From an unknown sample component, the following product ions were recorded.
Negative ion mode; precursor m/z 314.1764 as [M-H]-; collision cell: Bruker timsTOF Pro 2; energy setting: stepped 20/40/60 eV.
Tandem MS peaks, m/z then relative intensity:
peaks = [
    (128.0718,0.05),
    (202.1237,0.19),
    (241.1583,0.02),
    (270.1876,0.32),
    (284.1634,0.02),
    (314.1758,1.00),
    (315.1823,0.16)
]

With [M-H]- as the ion type, we get M = 314.1764 + 1.0073 = 315.1837.
Only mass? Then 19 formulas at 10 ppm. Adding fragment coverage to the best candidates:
C10H27FN5O3P +0.4 ppm, 78%
C19H25NO3 +0.7 ppm, 78%
C9H23F2N7O3 +2.0 ppm, 78%
C13H26N5O2P +4.0 ppm, 78%
C12H22FN7O2 +5.6 ppm, 78%
Tied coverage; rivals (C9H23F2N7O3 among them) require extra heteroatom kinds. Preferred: C19H25NO3, +0.7 ppm, RDBE 8.
Annotated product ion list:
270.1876 C18H24NO-, loss of carbon dioxide (CO2)
202.1237 C13H16NO-, loss of C6H8O2
128.0718 C6H10NO2-, loss of C13H14O
The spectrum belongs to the C19H25NO3 compound C1(C(=O)N2CCC(C)(C(=O)O)C2)CCC(c2ccccc2)CC1.
